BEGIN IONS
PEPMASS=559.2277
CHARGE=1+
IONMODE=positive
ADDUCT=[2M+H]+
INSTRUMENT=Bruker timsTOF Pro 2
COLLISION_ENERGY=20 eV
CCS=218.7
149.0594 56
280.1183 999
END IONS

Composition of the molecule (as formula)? C14H17NO5. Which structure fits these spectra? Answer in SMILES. OC(=O)C1CN(C(=O)c2ccc(COC)cc2)CCO1.
